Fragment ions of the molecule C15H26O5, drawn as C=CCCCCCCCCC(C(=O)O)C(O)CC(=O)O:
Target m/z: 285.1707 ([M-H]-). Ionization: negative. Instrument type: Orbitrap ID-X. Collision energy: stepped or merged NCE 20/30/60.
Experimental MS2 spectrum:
(41.0031,7) = C2HO-
(43.0187,12) = C2H3O-
(87.0088,11) = C3H3O3-
(181.1598,15) = C12H21O-
(197.1544,14) = C12H21O2-
(223.1698,100) = C14H23O2-
(285.1696,19) = C15H25O5-
